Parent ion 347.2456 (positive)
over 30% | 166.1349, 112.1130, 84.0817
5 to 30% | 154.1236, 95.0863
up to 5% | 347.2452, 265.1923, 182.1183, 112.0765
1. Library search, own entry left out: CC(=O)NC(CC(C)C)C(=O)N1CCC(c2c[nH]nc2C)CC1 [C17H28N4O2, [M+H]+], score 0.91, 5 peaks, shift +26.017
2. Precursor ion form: [M+H]+
3. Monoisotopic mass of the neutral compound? 346.2369
4. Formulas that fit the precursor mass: C19H30N4O2 (+4.2 ppm), C24H30N2 (-7.4 ppm), C18H34O6 (+8.0 ppm), C11H29F3N8O (-9.6 ppm); 16 CHNOPSFCl formulas within 10 ppm
5. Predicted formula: C19H30N4O2
6. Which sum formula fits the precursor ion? C19H31N4O2+
7. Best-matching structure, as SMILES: Cc1cnn(CC2CCCN2C(=O)C2(NC(C)=O)CCC(C)CC2)c1
8. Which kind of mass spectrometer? Bruker timsTOF Pro 2
9. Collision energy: stepped 20/40/60 eV
